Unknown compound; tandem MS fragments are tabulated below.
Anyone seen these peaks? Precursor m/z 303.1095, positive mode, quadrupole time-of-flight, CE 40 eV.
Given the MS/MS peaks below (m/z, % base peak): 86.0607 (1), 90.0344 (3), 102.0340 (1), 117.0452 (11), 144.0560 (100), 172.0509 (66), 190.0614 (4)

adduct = [M+H]+
formula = C14H14N4O4
groups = carboxylic acid, amide, benzene ring, morpholine
smiles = O=C(O)C1COCCN1C(=O)c1cccc(-c2ncn[nH]2)c1
